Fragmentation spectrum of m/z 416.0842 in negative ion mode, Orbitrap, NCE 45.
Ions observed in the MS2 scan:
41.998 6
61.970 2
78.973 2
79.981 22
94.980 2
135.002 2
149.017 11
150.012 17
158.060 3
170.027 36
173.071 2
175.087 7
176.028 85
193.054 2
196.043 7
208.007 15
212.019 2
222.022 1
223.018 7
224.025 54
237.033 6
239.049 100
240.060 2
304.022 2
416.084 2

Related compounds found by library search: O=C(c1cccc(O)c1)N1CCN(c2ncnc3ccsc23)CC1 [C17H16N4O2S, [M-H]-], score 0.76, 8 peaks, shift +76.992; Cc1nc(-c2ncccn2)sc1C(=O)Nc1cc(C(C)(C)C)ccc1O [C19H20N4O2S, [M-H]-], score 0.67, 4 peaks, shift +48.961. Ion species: [M-H]-. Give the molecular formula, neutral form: C18H19N5O3S2. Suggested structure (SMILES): S(N)(=O)(=O)c1ccc(C)c(C(=O)N2CCN(c3ncnc4sccc34)CC2)c1.
